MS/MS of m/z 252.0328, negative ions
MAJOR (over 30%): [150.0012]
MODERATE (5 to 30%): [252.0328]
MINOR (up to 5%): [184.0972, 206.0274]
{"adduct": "[M-H]-", "candidate_formulas": "C6H12ClN5O2S (+0.2 ppm), C12H4FN5O (+0.3 ppm), C11H11NO4S (-3.2 ppm), C9H5F2N5O2 (-4.2 ppm); 10 CHNOPSFCl formulas within 5 ppm", "formula": "C11H11NO4S", "fragments": "150.0012 C7H4NOS-", "smiles": "C(=O)(O)C(C)(O)Cn1ccc2sccc2c1=O", "instrument": "Orbitrap ID-X", "collision_energy": "20% (normalized)"}
